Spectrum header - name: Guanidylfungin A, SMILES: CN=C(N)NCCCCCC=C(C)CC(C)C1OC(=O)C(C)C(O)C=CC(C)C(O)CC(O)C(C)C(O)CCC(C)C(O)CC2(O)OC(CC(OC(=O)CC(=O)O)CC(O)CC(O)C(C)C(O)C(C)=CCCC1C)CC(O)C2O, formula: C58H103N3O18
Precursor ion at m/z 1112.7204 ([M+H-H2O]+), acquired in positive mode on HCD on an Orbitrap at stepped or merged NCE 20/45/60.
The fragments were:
[67.0540] 15
[81.0696] 15
[93.0695] 11
[95.0853] 24
[107.0854] 15
[109.1008] 14
[196.1806] 11
[374.3532] 100
